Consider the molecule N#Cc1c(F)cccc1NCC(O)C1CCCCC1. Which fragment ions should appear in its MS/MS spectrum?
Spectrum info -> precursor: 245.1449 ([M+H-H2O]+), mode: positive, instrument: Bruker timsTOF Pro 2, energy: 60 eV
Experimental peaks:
**s over 30%** 75.0238,89.0395,95.0299,102.0346,109.0460,122.0407
**m 5 to 30%** 74.0159,90.0348,99.0235,100.0189,115.0423,116.0500,119.0304,126.0346,135.0481,142.0529,146.0409,149.0525,163.0667
